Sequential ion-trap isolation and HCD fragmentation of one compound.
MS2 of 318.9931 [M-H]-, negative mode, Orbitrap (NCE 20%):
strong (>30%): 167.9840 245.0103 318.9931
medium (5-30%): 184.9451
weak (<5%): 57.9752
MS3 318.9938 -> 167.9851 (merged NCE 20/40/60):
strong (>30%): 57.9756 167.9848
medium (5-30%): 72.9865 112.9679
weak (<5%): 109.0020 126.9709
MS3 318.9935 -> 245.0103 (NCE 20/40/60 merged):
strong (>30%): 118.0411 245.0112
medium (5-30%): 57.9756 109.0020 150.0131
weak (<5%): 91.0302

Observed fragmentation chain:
C10H6F3N4OS2- -(C7H5NOS)-> C3HF3N3S-
Formula	C10H7F3N4OS2
Smiles	O=C(CSc1ccccn1)Nc1nnc(C(F)(F)F)s1
Name	2-(2-pyridinylsulfanyl)-N-[5-(trifluoromethyl)-1,3,4-thiadiazol-2-yl]acetamide
